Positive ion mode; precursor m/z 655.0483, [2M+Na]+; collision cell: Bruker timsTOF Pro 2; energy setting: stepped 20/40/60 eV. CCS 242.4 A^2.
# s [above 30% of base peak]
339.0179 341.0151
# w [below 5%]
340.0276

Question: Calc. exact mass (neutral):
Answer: 316.0285
Question: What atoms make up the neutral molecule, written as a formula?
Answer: C12H13ClN2O4S
Question: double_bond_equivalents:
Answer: 7
